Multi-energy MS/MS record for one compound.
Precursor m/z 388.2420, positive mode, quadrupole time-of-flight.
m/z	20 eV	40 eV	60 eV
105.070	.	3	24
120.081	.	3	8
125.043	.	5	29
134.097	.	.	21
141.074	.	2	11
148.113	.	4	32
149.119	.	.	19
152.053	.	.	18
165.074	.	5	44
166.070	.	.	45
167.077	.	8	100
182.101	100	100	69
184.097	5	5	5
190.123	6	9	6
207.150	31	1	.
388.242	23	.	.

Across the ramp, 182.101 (C10H16NS+) is the base peak at the low end and 167.077 (C9H13NS+) at the high end.
Question: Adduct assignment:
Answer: [M+H]+
Question: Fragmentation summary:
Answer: 207.150 C12H19N2O+; 182.101 C10H16NS+; 167.077 C9H13NS+; 166.070 C9H12NS+; 165.074 C10H13S+; 152.053 C8H10NS+; 149.119 C10H15N+; 148.113 C10H14N+
Question: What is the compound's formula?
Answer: C22H33N3OS
Question: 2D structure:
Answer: Cc1nc(C(C)(C)C)sc1C(C)NCc1ccccc1CN1CCC(O)C1
Question: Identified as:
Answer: 1-{[2-({[1-(2-tert-butyl-4-methyl-1,3-thiazol-5-yl)ethyl]amino}methyl)phenyl]methyl}pyrrolidin-3-ol
